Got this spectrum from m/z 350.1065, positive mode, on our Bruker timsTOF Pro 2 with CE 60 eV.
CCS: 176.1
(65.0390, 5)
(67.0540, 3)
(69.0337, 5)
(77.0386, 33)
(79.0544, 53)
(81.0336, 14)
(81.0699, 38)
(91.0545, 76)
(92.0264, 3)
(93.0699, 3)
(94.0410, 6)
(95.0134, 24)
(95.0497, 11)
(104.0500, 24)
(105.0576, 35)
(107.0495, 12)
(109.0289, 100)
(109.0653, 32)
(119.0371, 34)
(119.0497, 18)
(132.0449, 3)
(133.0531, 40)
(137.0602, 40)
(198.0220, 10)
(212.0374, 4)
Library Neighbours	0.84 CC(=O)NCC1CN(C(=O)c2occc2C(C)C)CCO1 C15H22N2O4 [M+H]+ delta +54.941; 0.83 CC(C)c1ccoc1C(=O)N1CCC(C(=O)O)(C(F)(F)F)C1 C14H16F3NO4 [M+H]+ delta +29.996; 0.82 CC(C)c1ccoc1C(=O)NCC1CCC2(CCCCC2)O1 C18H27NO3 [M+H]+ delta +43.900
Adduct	[M+H]+
Formula	C17H19NO5S
Precursor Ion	C17H20NO5S+
Smiles	CC(C)c1ccoc1C(=O)N1CCOc2ccc(S(C)(=O)=O)cc21
Name	6-methanesulfonyl-4-[3-(propan-2-yl)furan-2-carbonyl]-3,4-dihydro-2H-1,4-benzoxazine
